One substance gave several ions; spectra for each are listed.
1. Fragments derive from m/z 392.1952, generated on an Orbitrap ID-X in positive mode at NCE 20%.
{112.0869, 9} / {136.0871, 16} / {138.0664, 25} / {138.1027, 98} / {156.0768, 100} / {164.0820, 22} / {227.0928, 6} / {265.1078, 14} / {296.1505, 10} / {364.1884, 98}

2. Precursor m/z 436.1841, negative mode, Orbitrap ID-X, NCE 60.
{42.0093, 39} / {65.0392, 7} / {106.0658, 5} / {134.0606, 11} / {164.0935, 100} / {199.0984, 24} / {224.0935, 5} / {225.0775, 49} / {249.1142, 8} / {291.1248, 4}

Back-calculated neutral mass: 391.1879 from 392.1952 as [M+H]+, 391.1859 from 436.1841 as [M+HCOO]-.
- Composition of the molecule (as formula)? C19H21N9O
- Assign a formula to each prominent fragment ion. from the [M+H]+ precursor, 296.1505 C16H18N5O+; 265.1078 C15H13N4O+; 227.0928 C12H11N4O+
- Best-matching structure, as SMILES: CC1=C(C(=O)Nc2cccc(-c3n[nH]c(C4CC4)n3)c2)C(C)n2nnnc2N1C
